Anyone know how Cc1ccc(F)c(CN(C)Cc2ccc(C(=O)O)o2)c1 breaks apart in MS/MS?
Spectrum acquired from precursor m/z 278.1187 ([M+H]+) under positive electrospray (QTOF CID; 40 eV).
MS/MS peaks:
[
#1 69.0333|7
#2 77.0386|7
#3 79.0178|42
#4 81.0334|6
#5 97.0288|35
#6 103.0548|13
#7 123.0608|100
#8 125.0238|90
#9 152.0872|3
]
